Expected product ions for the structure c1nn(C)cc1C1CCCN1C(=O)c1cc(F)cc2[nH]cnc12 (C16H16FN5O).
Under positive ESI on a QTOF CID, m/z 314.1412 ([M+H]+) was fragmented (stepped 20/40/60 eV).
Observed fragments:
w [up to 5%]: 77.0388 [C6H5+], 93.0578, 108.0812 [C7H10N+], 120.0681, 133.0766, 192.0573 [C9H7FN3O+], 296.1303 [C16H15FN5+] | m [5 to 30%]: 94.0655 [C6H8N+], 95.0616, 108.0248, 314.1418 [C16H17FN5O+] | s [over 30%]: 135.0359 [C7H4FN2+], 135.0923, 163.0309 [C8H4FN2O+], 232.0886 [C12H11FN3O+]
Collision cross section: 170.3
